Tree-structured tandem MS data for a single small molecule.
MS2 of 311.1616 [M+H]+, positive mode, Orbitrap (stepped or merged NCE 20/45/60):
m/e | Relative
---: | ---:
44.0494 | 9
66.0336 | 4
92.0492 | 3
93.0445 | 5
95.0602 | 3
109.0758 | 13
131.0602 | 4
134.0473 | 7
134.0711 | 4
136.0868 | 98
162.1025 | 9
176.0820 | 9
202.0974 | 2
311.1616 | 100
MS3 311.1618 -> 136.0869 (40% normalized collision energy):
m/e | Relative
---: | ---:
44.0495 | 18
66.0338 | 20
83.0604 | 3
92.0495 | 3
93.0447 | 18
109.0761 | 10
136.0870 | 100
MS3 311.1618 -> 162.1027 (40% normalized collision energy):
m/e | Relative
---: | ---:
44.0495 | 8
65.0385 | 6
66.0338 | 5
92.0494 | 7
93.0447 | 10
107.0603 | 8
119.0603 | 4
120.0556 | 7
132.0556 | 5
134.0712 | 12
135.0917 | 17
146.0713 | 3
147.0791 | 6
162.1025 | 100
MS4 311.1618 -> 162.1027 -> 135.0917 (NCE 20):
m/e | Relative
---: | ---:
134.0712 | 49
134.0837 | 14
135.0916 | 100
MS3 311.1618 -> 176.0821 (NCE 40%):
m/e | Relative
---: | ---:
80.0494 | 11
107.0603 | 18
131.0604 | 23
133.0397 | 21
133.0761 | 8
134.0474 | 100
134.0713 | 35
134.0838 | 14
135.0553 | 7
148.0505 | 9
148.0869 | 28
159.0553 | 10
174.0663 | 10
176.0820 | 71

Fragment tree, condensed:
C16H19N6O+ -(C9H9N3O)-> C7H10N3+
C16H19N6O+ -(C7H7N3O)-> C9H12N3+ -(CHN)-> C8H11N2+
C16H19N6O+ -(C7H9N3)-> C9H10N3O+
Elemental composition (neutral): C16H18N6O. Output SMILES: Cc1cncnc1N1CCN(c2cccc3[nH]c(=O)[nH]c23)CC1.
